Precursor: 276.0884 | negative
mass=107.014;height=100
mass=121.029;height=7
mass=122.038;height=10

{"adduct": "[M-H]-", "formula": "C14H15NO5", "fragments": "122.038 C7H6O2-, 121.029 C7H5O2-, 107.014 C6H3O2-", "groups": "carboxylic acid; methoxy; benzene ring", "smiles": "COc1cc(C(=O)O)ccc1OCc1nc(C)c(C)o1", "name": "4-[(4,5-dimethyl-1,3-oxazol-2-yl)methoxy]-3-methoxybenzoic acid", "instrument": "Bruker timsTOF Pro 2", "collision_energy": "40 eV", "ccs": "175.5"}
